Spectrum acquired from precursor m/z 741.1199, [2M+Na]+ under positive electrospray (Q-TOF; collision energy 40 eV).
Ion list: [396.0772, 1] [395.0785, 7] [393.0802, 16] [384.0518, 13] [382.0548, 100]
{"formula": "C18H17NO3S2", "precursor_ion": "C36H34N2NaO6S4+", "fragments": "382.0548 C18H17NNaO3S2+"}
